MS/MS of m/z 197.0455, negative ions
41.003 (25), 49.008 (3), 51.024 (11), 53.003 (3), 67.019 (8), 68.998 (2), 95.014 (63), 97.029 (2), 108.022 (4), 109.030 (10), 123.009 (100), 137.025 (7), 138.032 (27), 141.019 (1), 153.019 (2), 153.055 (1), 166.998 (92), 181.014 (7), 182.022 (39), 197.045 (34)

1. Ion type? [M-H]-
2. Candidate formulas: C9H10O5 (-0.2 ppm), C5H6F4N4 (-0.4 ppm), C7H12F2O2S (+0.9 ppm), C10H14S2 (-4.6 ppm)
3. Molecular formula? C9H10O5
4. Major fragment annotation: 182.022 C8H6O5-; 181.014 C8H5O5-; 166.998 C7H3O5-; 138.032 C7H6O3-; 137.025 C7H5O3-; 123.009 C6H3O3-; 109.030 C6H5O2-; 108.022 C6H4O2-
5. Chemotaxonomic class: Benzenoids > Benzene and substituted derivatives
6. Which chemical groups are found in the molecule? carboxylic acid; phenol; methoxy; benzene ring
7. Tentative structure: COc1ccc(C(=O)O)c(O)c1OC
8. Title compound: 2-Hydroxy-3,4-dimethoxybenzoic acid
9. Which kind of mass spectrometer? Orbitrap ID-X, MSn scans merged into one pseudo-MS2
10. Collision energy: merged NCE 20/30/40/60
